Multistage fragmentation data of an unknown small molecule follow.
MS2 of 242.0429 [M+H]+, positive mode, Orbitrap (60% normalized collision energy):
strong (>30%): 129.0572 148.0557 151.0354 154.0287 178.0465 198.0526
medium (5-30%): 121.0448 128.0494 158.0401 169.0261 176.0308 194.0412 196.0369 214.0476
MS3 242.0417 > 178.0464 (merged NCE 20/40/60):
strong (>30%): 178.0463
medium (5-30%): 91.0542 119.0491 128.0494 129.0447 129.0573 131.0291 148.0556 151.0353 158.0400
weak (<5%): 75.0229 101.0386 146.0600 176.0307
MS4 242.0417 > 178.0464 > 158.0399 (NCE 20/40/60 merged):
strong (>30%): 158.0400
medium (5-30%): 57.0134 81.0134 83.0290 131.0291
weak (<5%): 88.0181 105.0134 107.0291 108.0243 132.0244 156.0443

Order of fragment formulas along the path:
C11H7F3NO2+ -(CHFO2)-> C10H6F2N+ -(FH)-> C10H5FN+
Formula:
C11H6F3NO2
What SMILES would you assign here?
O=C(O)c1cnc2ccccc2c1C(F)(F)F
Known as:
4-(trifluoromethyl)quinoline-3-carboxylic Acid
